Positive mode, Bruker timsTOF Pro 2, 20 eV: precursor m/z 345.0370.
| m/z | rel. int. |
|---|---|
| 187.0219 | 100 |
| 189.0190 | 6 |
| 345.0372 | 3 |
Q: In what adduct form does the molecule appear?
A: [M+H]+
Q: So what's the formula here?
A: C16H12N2O3S2
Q: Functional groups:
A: carboxylic acid; amide; benzene ring; thiophene; thiazole
Q: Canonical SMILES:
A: c1csc(C(=O)NCc2nc(C(=O)O)cs2)c1-c1ccccc1
